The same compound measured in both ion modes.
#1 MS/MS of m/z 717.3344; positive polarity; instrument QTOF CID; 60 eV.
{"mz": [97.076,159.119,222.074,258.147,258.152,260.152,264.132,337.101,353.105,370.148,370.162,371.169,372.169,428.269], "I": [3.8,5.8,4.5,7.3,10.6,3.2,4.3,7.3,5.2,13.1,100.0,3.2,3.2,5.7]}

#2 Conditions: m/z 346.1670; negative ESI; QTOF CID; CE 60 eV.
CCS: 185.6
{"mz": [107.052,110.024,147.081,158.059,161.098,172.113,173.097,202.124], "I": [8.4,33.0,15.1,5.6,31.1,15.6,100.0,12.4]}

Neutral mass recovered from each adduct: 347.1726 from 717.3344 as [2M+Na]+; 347.1743 from 346.1670 as [M-H]-.
From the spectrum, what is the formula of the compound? C19H25NO5
Major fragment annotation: from the [2M+Na]+ precursor, 370.162 C19H25NNaO5+; 258.147 C14H21NNaO2+; 222.074 C9H13NNaO4+; 159.119 C12H15+
In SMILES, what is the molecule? COc1ccc(C)cc1C1(CNC(=O)C2CC2C(=O)O)CCOCC1
Chemical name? 2-({[4-(2-methoxy-5-methylphenyl)oxan-4-yl]methyl}carbamoyl)cyclopropane-1-carboxylic acid
